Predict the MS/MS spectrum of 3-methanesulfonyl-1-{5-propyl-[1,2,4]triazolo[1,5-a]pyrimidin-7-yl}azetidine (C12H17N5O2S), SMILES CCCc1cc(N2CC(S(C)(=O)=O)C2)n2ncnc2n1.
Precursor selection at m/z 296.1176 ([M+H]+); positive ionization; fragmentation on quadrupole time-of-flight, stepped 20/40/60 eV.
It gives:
++ [5–30 %]: [189.1117, 216.1249 [C11H14N5+], 190.1140, 162.0895, 160.0751]
+++ [> 30 %]: [296.1194 [C12H18N5O2S+]]
CCS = 170.8
